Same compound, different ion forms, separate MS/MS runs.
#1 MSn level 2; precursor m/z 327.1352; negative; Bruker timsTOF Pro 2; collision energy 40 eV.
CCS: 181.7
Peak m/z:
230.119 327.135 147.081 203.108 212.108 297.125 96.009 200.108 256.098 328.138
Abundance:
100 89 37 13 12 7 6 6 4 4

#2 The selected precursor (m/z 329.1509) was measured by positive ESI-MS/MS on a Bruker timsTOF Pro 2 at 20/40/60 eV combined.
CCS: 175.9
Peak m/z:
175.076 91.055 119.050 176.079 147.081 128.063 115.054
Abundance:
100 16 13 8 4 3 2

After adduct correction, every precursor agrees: 328.1425 from 327.1352 as [M-H]-; 328.1436 from 329.1509 as [M+H]+.
{"formula": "C18H20N2O4", "fragments": "from the [M+H]+ precursor, 175.076 C11H11O2+, 147.081 C10H11O+, 128.063 C10H8+, 119.050 C8H7O+, 91.055 C7H7+", "smiles": "O=C1CC(N(C(=O)c2cccc(C3CCOC3)c2)C2CC2)C(=O)N1"}
